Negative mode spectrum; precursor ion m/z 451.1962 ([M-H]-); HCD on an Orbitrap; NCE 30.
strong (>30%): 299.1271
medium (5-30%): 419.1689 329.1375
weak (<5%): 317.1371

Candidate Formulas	C18H32F4O8 (+0.3 ppm), C23H32O9 (-2.6 ppm), C14H34FN4O9P (-2.8 ppm), C17H30F2N6O4S (+3.9 ppm); 92 CHNOPSFCl formulas within 5 ppm
Formula	C23H32O9
Fragments	419.1689 C22H27O8-, 329.1375 C19H21O5-, 299.1271 C18H19O4-
Np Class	Polyketides / Aromatic polyketides / Depsides
Groups	ester, phenol, alcohol, methoxy, benzene ring
Smiles	c1(C2OC(CO)C(O)C(O)C2O)c(O)cc(CCC=CC=CCCC)c(C(=O)OC)c1O
Main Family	Trichocomaceae
